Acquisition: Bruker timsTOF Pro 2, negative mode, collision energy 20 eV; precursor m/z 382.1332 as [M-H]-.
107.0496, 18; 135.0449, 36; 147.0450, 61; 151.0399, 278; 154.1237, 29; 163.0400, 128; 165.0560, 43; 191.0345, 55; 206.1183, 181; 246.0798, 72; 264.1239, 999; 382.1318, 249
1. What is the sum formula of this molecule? C18H25NO6S
2. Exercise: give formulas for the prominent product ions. 264.1239 C14H18NO4-, 206.1183 C12H16NO2-, 151.0399 C8H7O3-
3. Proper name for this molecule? [(1,1-dioxo-1lambda6-thiolan-3-yl)(2-methylpropyl)carbamoyl]methyl 2-hydroxy-5-methylbenzoate
4. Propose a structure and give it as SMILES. Cc1ccc(O)c(C(=O)OCC(=O)N(CC(C)C)C2CCS(=O)(=O)C2)c1
